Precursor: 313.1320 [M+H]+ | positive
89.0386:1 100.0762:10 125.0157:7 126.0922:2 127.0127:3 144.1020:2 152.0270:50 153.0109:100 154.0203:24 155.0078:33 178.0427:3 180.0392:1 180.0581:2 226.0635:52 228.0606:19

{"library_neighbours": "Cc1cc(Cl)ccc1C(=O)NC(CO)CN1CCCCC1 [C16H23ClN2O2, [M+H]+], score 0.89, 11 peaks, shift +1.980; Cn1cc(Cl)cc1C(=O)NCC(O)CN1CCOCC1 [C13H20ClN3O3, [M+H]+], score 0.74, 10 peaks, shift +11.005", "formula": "C15H21ClN2O3", "diagnostic_ions": "125.0157 = chlorobenzyl, 100.0762 = methylene-morpholinium", "smiles": "Cc1ccc(C(=O)NC(CO)CN2CCOCC2)c(Cl)c1", "instrument": "Bruker timsTOF Pro 2", "collision_energy": "40 eV", "ccs": "171.8"}
